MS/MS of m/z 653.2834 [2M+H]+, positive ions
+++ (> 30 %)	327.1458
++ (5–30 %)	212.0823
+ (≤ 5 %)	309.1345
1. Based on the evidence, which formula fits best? C17H18N4O3
2. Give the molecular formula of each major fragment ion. 327.1458 C17H19N4O3+; 212.0823 C12H10N3O+
3. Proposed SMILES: Cc1ccc(Nc2cccc(C(=O)N3CCC(C(=O)O)C3)c2)nn1
4. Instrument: Bruker timsTOF Pro 2
5. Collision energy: 40 eV
6. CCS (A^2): 238.9
